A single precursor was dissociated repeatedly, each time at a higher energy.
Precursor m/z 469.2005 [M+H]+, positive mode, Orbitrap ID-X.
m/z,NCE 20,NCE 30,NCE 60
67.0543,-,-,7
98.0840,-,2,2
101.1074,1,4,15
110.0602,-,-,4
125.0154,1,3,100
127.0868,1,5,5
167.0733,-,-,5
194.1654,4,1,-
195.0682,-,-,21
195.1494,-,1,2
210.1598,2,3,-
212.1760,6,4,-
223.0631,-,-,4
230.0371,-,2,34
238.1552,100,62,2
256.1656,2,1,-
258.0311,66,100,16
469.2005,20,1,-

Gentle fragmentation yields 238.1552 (C12H20N3O2+) as the main ion, while stronger fragmentation makes 125.0154 (C7H6Cl+) the main ion.
{"fragments": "258.0311 C14H9ClNO2+; 238.1552 C12H20N3O2+; 230.0371 C13H9ClNO+; 125.0154 C7H6Cl+; 101.1074 C5H13N2+", "formula": "C25H29ClN4O3", "name": "1-(1-{4-[(4-CHLOROPHENYL)METHYL]-4H-FURO[3,2-B]PYRROLE-5-CARBONYL}PIPERIDINE-4-CARBONYL)-4-METHYLPIPERAZINE", "smiles": "CN1CCN(C(=O)C2CCN(C(=O)c3cc4occc4n3Cc3ccc(Cl)cc3)CC2)CC1"}
